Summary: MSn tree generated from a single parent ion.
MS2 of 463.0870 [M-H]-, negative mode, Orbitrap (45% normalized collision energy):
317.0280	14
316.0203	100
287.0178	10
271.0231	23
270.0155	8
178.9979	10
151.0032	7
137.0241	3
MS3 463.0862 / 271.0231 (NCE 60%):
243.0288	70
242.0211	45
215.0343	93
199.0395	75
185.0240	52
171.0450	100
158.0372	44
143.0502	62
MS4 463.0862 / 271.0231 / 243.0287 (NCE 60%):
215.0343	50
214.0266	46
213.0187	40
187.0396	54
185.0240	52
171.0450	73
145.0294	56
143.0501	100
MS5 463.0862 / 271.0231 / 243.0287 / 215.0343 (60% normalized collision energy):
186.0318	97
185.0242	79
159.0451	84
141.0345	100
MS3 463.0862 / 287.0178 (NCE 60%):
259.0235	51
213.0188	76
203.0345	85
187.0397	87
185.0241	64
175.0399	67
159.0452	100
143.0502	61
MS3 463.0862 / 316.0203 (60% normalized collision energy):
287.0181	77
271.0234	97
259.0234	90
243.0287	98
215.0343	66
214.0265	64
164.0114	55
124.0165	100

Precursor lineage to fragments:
C21H19O12-, minus C7H12O6 gives C14H7O6-, minus CO gives C13H7O5-, minus CO gives C12H7O4-
C21H19O12-, minus C7H12O5 gives C14H7O7-
C21H19O12-, minus C6H11O4 gives C15H8O8-
Which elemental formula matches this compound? C21H20O12
Class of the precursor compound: Flavonoids / Flavonoid glycosides
SMILES: CC1OC(Oc2c(-c3cc(O)c(O)c(O)c3)oc3cc(O)cc(O)c3c2=O)C(O)C(O)C1O
Compound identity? Myricitrin
